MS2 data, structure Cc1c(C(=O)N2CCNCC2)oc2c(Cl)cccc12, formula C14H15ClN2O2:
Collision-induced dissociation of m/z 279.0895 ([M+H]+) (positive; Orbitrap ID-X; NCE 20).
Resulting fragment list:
strong (>30%): 193.0051 236.0473 279.0896
medium (5-30%): 85.0760 113.0709
weak (<5%): 262.0631
